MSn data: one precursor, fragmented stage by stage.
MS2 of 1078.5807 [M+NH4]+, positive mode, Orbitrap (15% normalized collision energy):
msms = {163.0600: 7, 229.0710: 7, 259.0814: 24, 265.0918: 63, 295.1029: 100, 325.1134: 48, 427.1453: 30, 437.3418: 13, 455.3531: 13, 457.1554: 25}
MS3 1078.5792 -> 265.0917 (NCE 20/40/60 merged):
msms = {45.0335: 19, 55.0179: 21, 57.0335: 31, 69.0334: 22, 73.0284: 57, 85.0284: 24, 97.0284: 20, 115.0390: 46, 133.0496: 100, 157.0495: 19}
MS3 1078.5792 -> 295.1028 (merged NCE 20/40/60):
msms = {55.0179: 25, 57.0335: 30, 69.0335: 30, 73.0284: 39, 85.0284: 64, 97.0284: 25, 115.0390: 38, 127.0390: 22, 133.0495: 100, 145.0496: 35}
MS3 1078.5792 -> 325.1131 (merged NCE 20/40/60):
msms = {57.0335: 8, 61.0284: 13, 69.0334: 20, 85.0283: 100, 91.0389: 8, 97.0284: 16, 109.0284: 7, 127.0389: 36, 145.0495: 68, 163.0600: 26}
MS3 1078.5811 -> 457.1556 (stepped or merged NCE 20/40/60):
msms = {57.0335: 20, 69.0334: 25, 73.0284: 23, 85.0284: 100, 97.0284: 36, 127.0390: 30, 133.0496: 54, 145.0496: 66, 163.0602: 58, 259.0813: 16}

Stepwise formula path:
C52H88NO22+ -(C42H71NO14)-> C10H17O8+
C52H88NO22+ -(C41H69NO13)-> C11H19O9+
C52H88NO22+ -(C40H67NO12)-> C12H21O10+
formula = C52H84O22
np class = Terpenoids; Triterpenoids
smiles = CC1(C)CCC2(C(=O)O)C(O)CC3(C)C(=CCC4C5(C)CCC(OC6OC(COC7OCC(O)C(O)C7OC7OCC(O)C(O)C7O)C(O)C(O)C6OC6OC(CO)C(O)C(O)C6O)C(C)(C)C5CCC43C)C2C1
